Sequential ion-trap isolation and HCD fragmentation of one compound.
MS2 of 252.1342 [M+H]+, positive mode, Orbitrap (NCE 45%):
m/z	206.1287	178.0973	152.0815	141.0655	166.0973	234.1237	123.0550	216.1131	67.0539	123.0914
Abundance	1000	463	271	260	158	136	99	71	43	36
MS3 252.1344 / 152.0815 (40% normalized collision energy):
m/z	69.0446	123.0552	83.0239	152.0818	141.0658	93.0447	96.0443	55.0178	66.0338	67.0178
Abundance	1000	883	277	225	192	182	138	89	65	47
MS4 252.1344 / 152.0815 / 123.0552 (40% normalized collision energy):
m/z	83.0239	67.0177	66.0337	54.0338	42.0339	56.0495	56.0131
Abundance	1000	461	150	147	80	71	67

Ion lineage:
C12H18N3O3+, minus C5H8O2 gives C7H10N3O+, minus CH3N gives C6H7N2O+
Question: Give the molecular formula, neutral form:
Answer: C12H17N3O3
Question: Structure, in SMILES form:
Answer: COc1cc(C)nc(N2CCCC(C(=O)O)C2)n1
